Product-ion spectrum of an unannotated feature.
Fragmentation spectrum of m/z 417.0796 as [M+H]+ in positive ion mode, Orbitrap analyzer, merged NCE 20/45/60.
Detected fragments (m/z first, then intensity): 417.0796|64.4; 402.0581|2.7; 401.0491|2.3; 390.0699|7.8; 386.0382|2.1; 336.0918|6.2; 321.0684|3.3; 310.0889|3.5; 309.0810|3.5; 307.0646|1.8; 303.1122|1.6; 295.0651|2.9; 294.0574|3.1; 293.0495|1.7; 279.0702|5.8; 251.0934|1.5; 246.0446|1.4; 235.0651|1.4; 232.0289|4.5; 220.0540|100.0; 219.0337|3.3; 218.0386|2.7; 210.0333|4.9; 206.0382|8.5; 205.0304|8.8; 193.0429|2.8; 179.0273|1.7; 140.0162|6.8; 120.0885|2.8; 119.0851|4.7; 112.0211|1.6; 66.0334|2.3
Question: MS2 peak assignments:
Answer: 390.0699 C16H16N5O3S2+, 336.0918 C17H14N5OS+, 310.0889 C16H14N4OS+, 279.0702 C15H11N4S+, 232.0289 C9H6N5OS+, 206.0382 C9H8N3OS+, 205.0304 C9H7N3OS+, 140.0162 C6H6NOS+
Question: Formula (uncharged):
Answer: C17H16N6O3S2
Question: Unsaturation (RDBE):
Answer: 13
Question: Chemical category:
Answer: Organonitrogen compounds / Amines
Question: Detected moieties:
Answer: lactam; aniline nitrogen; sulfonamide; benzene ring; thiophene; pyrimidine
Question: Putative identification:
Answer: XMU-MP-1
Question: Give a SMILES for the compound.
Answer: CN1C(=O)c2sccc2N(C)c2nc(Nc3ccc(S(N)(=O)=O)cc3)ncc21
